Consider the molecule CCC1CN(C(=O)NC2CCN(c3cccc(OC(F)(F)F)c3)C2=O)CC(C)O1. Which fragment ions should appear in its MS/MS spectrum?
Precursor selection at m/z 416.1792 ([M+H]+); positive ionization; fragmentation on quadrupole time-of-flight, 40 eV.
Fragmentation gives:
84.044:100[C4H6NO+] 112.112:22[C7H14N+] 130.123:64[C7H16NO+] 156.102:85[C8H14NO2+] 190.048:22[C8H7F3NO+] 244.059:70[C11H9F3NO2+] 259.069:41[C11H10F3N2O2+] 287.064:73[C12H10F3N2O3+]
